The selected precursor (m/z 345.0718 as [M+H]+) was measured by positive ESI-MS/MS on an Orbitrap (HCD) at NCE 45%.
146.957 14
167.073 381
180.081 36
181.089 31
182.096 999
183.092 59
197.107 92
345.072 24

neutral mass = 344.0653
formula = C17H16N2O2S2
precursor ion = C17H17N2O2S2+
fragments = 197.107 C13H13N2+; 183.092 C12H11N2+; 182.096 C13H12N+; 181.089 C13H11N+; 180.081 C13H10N+; 167.073 C12H9N+
name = N-{[2-(3-METHYLPHENYL)PYRIDIN-3-YL]METHYL}THIOPHENE-2-SULFONAMIDE
smiles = c1(-c2cccc(C)c2)ncccc1CNS(=O)(=O)c1cccs1
